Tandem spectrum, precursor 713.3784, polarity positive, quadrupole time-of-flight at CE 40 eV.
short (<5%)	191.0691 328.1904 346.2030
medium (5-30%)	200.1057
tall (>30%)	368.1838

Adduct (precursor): [2M+Na]+
Which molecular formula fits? C20H27NO4
Interpreted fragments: 368.1838 C20H27NNaO4+, 328.1904 C20H26NO3+, 200.1057 C11H15NNaO+, 191.0691 C11H11O3+
Q: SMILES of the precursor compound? COc1ccc2c(c1)N(C(=O)CC1(C(=O)O)CCCCC1)CCCC2
